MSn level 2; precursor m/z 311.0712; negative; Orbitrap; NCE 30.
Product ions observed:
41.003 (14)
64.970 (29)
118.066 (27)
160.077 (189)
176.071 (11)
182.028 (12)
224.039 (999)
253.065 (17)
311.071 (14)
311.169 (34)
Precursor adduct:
[M-H]-
If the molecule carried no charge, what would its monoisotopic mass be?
312.0780
Formula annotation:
C13H16N2O5S
Structure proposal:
CC(=O)N1CCc2ccc(S(=O)(=O)N(C)CC(=O)O)cc21
